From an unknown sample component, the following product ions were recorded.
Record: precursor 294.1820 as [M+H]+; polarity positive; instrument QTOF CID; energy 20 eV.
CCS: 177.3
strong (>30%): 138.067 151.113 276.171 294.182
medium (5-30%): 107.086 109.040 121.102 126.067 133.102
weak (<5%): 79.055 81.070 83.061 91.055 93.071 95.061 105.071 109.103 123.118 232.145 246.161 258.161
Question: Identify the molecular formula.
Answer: C15H23N3O3
Question: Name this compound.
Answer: N-({1-hydroxy-8-oxaspiro[4.5]decan-2-yl}methyl)-1-methyl-1H-pyrazole-5-carboxamide
Question: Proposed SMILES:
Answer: c1(C(=O)NCC2CCC3(CCOCC3)C2O)ccnn1C
